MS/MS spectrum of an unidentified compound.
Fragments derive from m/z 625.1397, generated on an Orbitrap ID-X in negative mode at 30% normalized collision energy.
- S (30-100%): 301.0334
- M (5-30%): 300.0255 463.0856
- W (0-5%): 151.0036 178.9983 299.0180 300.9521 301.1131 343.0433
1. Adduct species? [M-H]-
2. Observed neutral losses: C6H10O5 (an anhydrohexose) to 463.0856
3. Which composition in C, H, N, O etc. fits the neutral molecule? C27H30O17
4. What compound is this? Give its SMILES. O=c1c(OC2OC(CO)C(O)C(O)C2O)c(-c2ccc(OC3OC(CO)C(O)C(O)C3O)c(O)c2)oc2cc(O)cc(O)c12
5. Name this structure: Quercetin 3,4'-diglucoside
